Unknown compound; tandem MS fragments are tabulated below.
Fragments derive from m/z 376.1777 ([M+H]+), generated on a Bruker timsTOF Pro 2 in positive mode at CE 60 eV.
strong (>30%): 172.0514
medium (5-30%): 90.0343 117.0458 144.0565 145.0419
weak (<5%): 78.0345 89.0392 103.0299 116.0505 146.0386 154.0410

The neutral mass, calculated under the [M+H]+ assumption, is 376.1777 - 1.0073 = 375.1704 Da.
10 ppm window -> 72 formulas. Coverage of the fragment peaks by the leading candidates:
C18H22FN5O3 -0.7 ppm, 100%
C19H26N3O3P -2.0 ppm, 100%
C21H21N5O2 +2.4 ppm, 100%
C16H22ClN9 +4.7 ppm, 100%
Fragment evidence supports C21H21N5O2 and C16H22ClN9 equally; accepted formula C21H21N5O2 at +2.4 ppm with RDBE 14.
Fragment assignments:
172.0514 C9H6N3O+, loss of C12H16N2O
145.0419 C8H5N2O+, loss of C13H17N3O
144.0565 C8H6N3+, loss of C13H16N2O2
117.0458 C7H5N2+, loss of C14H17N3O2
116.0505 C8H6N+, loss of C13H16N4O2
90.0343 C6H4N+, loss of C15H18N4O2
Fragment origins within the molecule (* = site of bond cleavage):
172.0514 *C(=O)c1cccnc1-n1cccn1
144.0565 *c1cccnc1-n1cccn1
116.0505 *CCN(*)c1ccccc1
90.0343 *N(*)c1ccccc1
The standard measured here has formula C21H21N5O2 and structure CN(C(=O)c1cccnc1-n1cccn1)C1CCCN(c2ccccc2)C1=O.
